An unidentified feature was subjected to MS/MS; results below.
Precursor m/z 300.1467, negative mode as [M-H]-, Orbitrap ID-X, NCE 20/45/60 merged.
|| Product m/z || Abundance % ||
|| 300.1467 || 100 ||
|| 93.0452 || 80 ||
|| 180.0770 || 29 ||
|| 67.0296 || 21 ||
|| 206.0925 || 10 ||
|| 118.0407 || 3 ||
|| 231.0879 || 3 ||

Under [M-H]-, neutral M equals 300.1467 + 1.0073 = 301.1540 Da.
Even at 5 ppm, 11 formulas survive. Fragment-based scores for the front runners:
C15H19N5O2 +0.3 ppm, 100%
C10H20ClN9 +3.2 ppm, 100%
C12H20FN5O3 -3.5 ppm, 98%
Product-ion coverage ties C15H19N5O2 with C10H20ClN9; formula assigned as C15H19N5O2 (+0.3 ppm, RDBE 9).
Assign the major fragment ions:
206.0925 C10H12N3O2-, loss of C5H6N2
180.0770 C8H10N3O2-, loss of C7H8N2
93.0452 C5H5N2-, loss of C10H13N3O2
67.0296 C3H3N2-, loss of C12H15N3O2
Output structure COCc1cc(=O)nc(N2CCN(c3ccccn3)CC2)[nH]1, formula C15H19N5O2.
Other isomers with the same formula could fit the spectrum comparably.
